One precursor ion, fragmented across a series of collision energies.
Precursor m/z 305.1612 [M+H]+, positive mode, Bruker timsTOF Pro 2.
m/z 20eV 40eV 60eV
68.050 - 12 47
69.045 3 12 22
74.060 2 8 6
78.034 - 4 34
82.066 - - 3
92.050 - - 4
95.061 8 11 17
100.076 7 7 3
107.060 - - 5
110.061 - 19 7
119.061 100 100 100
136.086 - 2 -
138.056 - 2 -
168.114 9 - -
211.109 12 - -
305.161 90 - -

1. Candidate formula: C15H20N4O3
2. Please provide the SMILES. COC1CC(c2ncc[nH]2)N(C(=O)Cc2c(C)noc2C)C1
